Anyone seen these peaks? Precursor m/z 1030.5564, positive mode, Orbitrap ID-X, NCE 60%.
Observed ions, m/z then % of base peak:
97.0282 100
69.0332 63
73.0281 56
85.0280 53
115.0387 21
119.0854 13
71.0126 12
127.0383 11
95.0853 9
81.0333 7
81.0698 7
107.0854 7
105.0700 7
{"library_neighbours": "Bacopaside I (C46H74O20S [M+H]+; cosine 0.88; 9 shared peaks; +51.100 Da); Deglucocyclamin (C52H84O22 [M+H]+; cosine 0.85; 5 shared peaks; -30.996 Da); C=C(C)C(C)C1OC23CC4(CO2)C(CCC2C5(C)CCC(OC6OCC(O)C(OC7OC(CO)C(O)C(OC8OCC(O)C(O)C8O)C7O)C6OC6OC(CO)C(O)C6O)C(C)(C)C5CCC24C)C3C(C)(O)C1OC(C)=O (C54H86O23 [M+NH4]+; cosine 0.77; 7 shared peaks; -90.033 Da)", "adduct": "[M+NH4]+", "neutral_mass": "1012.5243", "formula": "C51H80O20", "precursor_ion": "C51H84NO20+", "fragments": "115.0387 C5H7O3+; 97.0282 C5H5O2+; 85.0280 C4H5O2+; 73.0281 C3H5O2+; 69.0332 C4H5O+", "class": "Prenol lipids / Terpene glycosides", "smiles": "C=C1CCC2(C(=O)O)CCC3(C)C(=CCC4C5(C)CCC(OC6OC(COC7OCC(O)C(OC8OCC(O)C(O)C8O)C7O)C(OC7OCC(O)C(O)C7O)C(O)C6O)C(C)(C)C5CCC43C)C2C1C"}
